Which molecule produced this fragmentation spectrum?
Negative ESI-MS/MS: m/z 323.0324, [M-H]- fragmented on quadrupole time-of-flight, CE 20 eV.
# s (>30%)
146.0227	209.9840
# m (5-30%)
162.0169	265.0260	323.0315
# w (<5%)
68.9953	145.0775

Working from [M-H]-: M = 323.0324 + 1.0073 = 324.0397 Da.
106 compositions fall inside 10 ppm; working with C11H11F3N2O4S (+1.6 ppm; RDBE 6).
With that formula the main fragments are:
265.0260 C9H8F3N2O2S-, loss of C2H2O2
209.9840 C6H3F3NO2S-, loss of C5H7NO2
146.0227 C6H3F3N-, loss of C5H7NO4S
Substructures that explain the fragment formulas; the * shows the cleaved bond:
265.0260 *N(CC=C)S(=O)(=O)c1cccnc1C(F)(F)F
209.9840 *S(=O)(=O)c1cccnc1C(F)(F)F
146.0227 *c1cccnc1C(F)(F)F
Identity: 2-[N-(prop-2-en-1-yl)-2-(trifluoromethyl)pyridine-3-sulfonamido]acetic acid, C11H11F3N2O4S, structure S(=O)(=O)(c1cccnc1C(F)(F)F)N(CC=C)CC(=O)O.
